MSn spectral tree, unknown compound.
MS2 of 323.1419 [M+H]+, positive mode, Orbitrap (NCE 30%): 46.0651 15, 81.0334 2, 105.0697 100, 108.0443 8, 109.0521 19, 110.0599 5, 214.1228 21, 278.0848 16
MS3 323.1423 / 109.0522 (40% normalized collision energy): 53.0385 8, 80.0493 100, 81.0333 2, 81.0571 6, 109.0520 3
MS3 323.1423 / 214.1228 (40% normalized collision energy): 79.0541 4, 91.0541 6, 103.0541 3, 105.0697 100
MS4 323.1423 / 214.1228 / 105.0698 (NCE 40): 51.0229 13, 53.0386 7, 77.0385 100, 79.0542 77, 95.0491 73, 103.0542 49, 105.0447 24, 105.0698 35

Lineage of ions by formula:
C16H23N2O3S+, minus C10H16NO2S gives C6H7NO+
Give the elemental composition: C16H22N2O3S. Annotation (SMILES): CN(C)C(CNS(=O)(=O)CCc1ccccc1)c1ccco1.
